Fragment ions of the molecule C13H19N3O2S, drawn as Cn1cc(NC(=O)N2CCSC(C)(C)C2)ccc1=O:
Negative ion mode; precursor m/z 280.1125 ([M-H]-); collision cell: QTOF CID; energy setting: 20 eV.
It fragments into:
123.056 , 37 [C6H7N2O-]
130.068 , 100 [C6H12NS-]
192.078 , 17 [C9H10N3O2-]
220.110 , 42 [C11H14N3O2-]
Collision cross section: 188.4
